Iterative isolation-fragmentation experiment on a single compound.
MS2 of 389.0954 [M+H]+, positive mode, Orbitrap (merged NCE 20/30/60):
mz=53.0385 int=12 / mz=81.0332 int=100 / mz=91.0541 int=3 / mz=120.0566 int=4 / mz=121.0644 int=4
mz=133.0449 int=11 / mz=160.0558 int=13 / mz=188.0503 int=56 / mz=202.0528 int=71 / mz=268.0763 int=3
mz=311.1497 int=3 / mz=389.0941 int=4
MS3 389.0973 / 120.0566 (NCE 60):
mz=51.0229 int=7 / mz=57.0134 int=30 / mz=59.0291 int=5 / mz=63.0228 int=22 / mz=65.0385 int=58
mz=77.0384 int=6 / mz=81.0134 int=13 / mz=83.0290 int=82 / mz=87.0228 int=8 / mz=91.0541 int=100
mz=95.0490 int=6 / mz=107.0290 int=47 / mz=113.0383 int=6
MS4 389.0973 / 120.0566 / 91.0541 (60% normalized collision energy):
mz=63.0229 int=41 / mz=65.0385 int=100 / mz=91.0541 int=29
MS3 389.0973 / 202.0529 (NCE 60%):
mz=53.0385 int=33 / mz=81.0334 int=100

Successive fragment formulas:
C19H18FN2O4S+, minus C11H6FNO gives C8H12NO3S+
Proposed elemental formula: C19H17FN2O4S
Molecular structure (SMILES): C1(S(=O)(=O)Cc2ccco2)CN(C(=O)c2cc(-c3ccc(F)cc3)c[nH]2)C1
